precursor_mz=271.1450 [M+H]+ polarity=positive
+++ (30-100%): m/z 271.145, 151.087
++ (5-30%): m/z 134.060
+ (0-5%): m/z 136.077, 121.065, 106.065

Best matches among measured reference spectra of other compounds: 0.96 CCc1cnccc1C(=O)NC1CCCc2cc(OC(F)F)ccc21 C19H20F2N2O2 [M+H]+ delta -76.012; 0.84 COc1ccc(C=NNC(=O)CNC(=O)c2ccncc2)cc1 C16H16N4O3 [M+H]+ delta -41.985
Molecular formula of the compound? C16H18N2O2
Predicted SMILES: Cc1nc(C)ccc1C(=O)NC1CCCc2occc21
Which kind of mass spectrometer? Bruker timsTOF Pro 2
Energy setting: 20 eV
CCS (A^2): 170.9
